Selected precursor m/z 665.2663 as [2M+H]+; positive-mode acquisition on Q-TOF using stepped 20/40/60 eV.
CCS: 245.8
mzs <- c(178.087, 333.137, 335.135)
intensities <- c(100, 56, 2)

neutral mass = 332.1292
formula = C18H21ClN2O2
rdbe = 9
smiles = COc1ccc(CNCc2ccc(C)c(Cl)c2)cc1NC(C)=O
